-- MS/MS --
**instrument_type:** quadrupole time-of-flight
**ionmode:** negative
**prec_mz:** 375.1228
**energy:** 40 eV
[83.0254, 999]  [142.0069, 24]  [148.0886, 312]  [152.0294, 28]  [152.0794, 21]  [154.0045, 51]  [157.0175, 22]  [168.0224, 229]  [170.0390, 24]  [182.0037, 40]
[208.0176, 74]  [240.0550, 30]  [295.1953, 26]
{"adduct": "[M-H]-", "neutral_mass": "376.1302", "formula": "C18H21ClN4O3", "smiles": "Cc1nc(C2(NC(=O)CN3CCOc4ccc(Cl)cc43)CCCC2)no1"}
